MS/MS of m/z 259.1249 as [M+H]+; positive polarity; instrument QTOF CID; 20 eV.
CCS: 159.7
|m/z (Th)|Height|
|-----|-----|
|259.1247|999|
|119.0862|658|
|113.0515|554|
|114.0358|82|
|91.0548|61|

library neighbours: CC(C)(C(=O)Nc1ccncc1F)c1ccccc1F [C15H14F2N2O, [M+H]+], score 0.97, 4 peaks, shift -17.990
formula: C15H15FN2O
rdbe: 9
groups: amide; benzene ring; pyridine; aryl fluoride
smiles: c1nccc(NC(=O)C(C)(C)c2ccccc2)c1F
name: N-(3-fluoropyridin-4-yl)-2-methyl-2-phenylpropanamide
